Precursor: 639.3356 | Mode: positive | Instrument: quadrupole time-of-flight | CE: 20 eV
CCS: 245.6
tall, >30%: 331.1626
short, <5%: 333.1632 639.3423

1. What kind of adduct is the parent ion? [2M+Na]+
2. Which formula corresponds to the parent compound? C16H24N2O4
